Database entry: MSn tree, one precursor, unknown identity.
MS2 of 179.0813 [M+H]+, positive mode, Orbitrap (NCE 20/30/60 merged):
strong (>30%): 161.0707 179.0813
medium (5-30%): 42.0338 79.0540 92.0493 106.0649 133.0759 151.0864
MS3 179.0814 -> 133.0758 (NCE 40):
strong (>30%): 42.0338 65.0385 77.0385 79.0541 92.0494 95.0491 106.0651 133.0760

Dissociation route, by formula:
C9H11N2O2+ -(CH2O2)-> C8H9N2+
{"formula": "C9H10N2O2", "smiles": "c1(C(=O)O)c(N)ncc2c1CCC2"}
